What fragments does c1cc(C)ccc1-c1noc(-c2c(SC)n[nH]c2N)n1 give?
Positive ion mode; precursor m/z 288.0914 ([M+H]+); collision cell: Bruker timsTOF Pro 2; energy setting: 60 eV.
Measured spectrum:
WEAK [<5%] | 67.0286
MEDIUM [5-30%] | 66.0202	70.9828	86.0057	89.0164	106.0652	110.0354	117.0554	131.0612	156.0211	199.0331
STRONG [>30%] | 68.0129	83.9901	91.0546	114.0009	140.9994
Ion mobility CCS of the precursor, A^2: 172.2
